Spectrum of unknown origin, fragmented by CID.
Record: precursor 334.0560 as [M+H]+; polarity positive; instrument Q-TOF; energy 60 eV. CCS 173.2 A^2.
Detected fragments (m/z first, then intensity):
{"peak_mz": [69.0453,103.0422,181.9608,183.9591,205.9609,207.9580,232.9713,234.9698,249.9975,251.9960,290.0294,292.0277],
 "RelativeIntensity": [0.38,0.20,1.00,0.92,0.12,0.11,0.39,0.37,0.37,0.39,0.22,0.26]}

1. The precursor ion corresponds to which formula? C15H17BrN3O+
2. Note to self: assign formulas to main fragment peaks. 290.0294 C13H13BrN3+, 249.9975 C10H9BrN3+, 232.9713 C10H6BrN2+
3. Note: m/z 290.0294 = C13H13BrN3+
4. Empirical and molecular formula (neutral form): C15H16BrN3O
5. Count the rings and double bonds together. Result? 9
6. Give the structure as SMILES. c1(Br)ccc(-c2nccc(NCC3CC(O)C3)n2)cc1
